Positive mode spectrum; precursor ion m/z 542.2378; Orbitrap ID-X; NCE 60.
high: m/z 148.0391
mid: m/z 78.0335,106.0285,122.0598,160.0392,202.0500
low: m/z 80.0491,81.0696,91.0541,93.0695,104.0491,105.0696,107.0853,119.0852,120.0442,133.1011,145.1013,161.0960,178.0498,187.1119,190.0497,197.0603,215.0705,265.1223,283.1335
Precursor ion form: [M+H]+
Formula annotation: C29H35NO9
Canonical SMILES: CC(=O)OCC1(C)C(OC(C)=O)CCC2(C)C1CC(O)C1(C)Oc3cc(-c4cccnc4)oc(=O)c3C(O)C21
Substance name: 7-deacetylpyripyropene A
